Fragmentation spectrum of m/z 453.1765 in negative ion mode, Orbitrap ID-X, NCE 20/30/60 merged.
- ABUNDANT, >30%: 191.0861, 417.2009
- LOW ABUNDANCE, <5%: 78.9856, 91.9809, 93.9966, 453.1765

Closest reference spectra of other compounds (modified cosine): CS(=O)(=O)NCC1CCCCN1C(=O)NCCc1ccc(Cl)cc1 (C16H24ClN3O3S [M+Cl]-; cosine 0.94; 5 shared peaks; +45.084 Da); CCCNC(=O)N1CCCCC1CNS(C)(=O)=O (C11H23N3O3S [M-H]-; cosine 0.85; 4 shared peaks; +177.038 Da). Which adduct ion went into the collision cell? [M+Cl]-. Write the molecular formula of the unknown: C18H34N4O3S2. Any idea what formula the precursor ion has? C18H34ClN4O3S2-. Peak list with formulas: 417.2009 C18H33N4O3S2-; 191.0861 C7H15N2O2S-; 78.9856 CH3O2S-. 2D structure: C1CCCC1(CNC(=O)N1CCCCC1CNS(C)(=O)=O)N1CCSCC1.
